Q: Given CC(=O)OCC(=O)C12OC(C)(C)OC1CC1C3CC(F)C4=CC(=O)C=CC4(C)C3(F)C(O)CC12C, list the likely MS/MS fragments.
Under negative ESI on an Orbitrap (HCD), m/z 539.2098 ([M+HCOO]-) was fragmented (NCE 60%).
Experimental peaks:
Ion m/z	Relative intensity
44.9978	999
59.0134	334
186.0316	201
187.0395	662
263.1070	430
306.0686	334
324.0788	219
359.1084	409
